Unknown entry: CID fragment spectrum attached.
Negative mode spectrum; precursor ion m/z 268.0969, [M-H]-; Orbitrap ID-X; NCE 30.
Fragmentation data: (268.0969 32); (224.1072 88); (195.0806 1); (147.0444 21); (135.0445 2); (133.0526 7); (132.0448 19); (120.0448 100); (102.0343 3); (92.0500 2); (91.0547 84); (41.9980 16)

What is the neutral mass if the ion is [M-H]-? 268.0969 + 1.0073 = 269.1042 Da.
12 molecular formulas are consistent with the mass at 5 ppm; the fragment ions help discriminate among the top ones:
C10H16N5O2P +0.1 ppm, 74%
C11H16ClN5O -0.6 ppm, 68%
C9H12FN7O2 +2.0 ppm, 74%
C16H15NO3 -3.8 ppm, 100%
C7H17FN5O3P -4.2 ppm, 70%
Formula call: C16H15NO3 | -3.8 ppm | RDBE 10
Observed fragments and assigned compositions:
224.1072 C15H14NO-, loss of carbon dioxide (CO2)
147.0444 C9H7O2-, loss of C7H7NO
132.0448 C8H6NO-, loss of C8H8O2
120.0448 C7H6NO-, loss of C9H8O2
91.0547 C7H7-, loss of C9H7NO3
Metabolite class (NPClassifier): Amino acids and Peptides / Small peptides / Dipeptides
In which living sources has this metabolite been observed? Penicillium brevicompactum
So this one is N-Benzoyl-l-phenylalanine, C16H15NO3, with SMILES O=C(NC(Cc1ccccc1)C(=O)O)c1ccccc1.
